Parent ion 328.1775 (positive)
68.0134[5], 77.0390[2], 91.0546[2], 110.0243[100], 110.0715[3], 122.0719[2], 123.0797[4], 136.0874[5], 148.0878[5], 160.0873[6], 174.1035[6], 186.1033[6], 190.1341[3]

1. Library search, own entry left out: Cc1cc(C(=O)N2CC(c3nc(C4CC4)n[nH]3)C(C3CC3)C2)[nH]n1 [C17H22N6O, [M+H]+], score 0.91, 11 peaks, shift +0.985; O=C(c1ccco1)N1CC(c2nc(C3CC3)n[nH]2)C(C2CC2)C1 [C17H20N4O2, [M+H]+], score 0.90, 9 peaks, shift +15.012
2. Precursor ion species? [M+H]+
3. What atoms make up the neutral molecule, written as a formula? C17H21N5O2
4. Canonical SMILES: Cc1ocnc1C(=O)N1CC(c2nc(C3CC3)n[nH]2)C(C2CC2)C1
5. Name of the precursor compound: 3-cyclopropyl-5-[(3R,4R)-4-cyclopropyl-1-(5-methyl-1,3-oxazole-4-carbonyl)pyrrolidin-3-yl]-1H-1,2,4-triazole
6. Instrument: Bruker timsTOF Pro 2
7. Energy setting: 60 eV
8. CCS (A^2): 177.2
